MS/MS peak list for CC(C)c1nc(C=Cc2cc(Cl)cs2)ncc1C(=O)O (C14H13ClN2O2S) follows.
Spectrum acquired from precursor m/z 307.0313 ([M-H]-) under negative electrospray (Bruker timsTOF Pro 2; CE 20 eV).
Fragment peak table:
strong (>30%): 263.042 235.011
medium (5-30%): 227.066 220.995
weak (<5%): 307.031 248.018
